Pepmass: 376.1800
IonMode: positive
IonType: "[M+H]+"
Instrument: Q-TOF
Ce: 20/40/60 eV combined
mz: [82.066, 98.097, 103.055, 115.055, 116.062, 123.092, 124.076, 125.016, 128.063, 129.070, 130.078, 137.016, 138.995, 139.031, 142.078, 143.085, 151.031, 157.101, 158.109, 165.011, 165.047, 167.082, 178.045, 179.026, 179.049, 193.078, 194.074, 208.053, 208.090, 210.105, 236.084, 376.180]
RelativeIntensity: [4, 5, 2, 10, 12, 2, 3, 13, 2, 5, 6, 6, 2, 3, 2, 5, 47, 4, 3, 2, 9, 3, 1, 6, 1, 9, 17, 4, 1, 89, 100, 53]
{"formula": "C20H26ClN3O2", "fragments": "236.084 C13H15ClNO+, 210.105 C12H17ClN+, 194.074 C11H13ClN+, 165.047 C10H10Cl+, 151.031 C9H8Cl+, 125.016 C7H6Cl+, 116.062 C9H8+, 115.055 C9H7+", "smiles": "Cc1noc(C)c1CCNC(=O)N1CCC(C)(c2ccc(Cl)cc2)CC1", "name": "4-(4-chlorophenyl)-N-[2-(3,5-dimethyl-1,2-oxazol-4-yl)ethyl]-4-methylpiperidine-1-carboxamide"}
